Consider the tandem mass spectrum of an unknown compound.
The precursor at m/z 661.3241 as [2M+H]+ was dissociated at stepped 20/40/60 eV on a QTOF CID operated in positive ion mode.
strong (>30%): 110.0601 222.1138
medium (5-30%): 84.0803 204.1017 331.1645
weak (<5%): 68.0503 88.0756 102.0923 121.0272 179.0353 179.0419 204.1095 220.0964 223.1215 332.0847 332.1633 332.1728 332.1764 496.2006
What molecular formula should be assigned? C18H22N2O4. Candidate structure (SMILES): Cc1noc(C)c1COc1ccccc1C(=O)N1CCC(C)(O)C1.
